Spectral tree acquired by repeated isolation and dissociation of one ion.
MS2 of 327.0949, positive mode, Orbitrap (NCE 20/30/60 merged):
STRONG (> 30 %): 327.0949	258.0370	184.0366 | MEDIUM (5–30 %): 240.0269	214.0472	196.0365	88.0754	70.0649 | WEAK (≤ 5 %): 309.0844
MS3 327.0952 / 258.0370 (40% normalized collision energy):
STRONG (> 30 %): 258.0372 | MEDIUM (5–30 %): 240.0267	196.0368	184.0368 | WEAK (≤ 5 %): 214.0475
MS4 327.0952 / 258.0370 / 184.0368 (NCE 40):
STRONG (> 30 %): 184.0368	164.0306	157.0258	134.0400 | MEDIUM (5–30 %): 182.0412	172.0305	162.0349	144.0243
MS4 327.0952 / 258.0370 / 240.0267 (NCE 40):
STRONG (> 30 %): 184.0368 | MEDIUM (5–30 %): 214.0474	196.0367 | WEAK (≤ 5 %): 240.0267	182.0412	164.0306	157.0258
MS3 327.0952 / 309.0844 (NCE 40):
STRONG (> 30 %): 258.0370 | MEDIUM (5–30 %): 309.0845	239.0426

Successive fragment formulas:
C15H14F3N2O3+, minus H2O gives C15H12F3N2O2+
ADDUCT	[M+H]+
FORMULA	C15H13F3N2O3
SMILES	c1cc2cc(C(=O)N3CC(C)(O)C3)c(=O)[nH]c2cc1C(F)(F)F
